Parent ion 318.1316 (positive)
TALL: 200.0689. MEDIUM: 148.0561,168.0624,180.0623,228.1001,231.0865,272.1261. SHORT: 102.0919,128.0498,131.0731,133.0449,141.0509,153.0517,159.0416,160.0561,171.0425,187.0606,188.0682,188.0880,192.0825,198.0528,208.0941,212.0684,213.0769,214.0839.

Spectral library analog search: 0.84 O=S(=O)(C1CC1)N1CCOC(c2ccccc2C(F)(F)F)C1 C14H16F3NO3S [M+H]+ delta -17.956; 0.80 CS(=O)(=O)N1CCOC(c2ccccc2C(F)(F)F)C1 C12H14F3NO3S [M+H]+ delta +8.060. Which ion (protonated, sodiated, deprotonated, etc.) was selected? [M+H]+. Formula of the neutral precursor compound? C15H18F3NO3. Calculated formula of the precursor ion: C15H19F3NO3+. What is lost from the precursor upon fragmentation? CH2O2 (formic acid (or H2O + CO)) to 272.1261. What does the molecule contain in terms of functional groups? carboxylic acid; tertiary amine; benzene ring; morpholine; trifluoromethyl. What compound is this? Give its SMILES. FC(F)(F)c1ccccc1C1CN(C(CC)C(=O)O)CCO1. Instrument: Bruker timsTOF Pro 2. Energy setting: 40 eV. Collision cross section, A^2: 166.3.
